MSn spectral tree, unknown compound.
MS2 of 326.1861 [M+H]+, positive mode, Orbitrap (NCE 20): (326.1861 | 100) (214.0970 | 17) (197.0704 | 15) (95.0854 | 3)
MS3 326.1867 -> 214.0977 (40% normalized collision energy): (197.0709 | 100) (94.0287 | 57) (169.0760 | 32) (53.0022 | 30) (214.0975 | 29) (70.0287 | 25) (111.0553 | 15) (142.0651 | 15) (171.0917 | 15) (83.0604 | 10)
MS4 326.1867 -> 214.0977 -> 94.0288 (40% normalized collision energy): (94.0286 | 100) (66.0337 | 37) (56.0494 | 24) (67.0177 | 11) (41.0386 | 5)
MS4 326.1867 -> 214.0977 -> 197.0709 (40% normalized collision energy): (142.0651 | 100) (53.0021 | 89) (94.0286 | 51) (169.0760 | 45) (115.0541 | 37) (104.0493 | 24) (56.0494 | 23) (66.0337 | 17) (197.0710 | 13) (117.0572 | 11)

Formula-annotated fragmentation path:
C19H24N3O2+ -(C7H12O)-> C12H12N3O+ -(H3N)-> C12H9N2O+
1. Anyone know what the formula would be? C19H23N3O2
2. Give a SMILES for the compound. Cc1nc(-c2ccccc2)ncc1C(=O)NC1CCC(CO)CC1
